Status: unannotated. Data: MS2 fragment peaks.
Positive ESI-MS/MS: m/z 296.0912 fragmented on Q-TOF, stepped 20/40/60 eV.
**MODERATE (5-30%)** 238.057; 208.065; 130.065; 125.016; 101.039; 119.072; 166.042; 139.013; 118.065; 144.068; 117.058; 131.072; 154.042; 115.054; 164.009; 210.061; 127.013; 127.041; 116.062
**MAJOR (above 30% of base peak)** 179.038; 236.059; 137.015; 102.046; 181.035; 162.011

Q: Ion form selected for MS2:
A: [M+H]+
Q: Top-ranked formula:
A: C12H14ClN5O2
Q: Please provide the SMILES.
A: COC(CNC(=O)Cn1cnnn1)c1cccc(Cl)c1
